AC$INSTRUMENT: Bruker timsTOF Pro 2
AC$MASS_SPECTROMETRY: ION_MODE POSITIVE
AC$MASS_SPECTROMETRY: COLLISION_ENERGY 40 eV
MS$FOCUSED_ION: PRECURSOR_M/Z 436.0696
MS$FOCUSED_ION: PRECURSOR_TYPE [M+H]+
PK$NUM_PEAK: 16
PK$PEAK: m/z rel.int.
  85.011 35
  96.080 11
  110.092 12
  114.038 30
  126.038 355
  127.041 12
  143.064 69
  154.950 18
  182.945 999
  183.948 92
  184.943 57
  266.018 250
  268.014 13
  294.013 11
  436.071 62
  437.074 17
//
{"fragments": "266.018 C12H13BrNO+, 182.945 C7H4BrO+, 143.064 C6H11N2S+, 126.038 C6H8NS+", "formula": "C19H22BrN3O2S", "groups": "amide; benzene ring; piperidine; thiazole; aryl bromide", "smiles": "c1sc(C)nc1CCNC(=O)C1CCN(C(=O)c2ccc(Br)cc2)CC1", "name": "1-(4-bromobenzoyl)-N-[2-(2-methyl-1,3-thiazol-4-yl)ethyl]piperidine-4-carboxamide"}
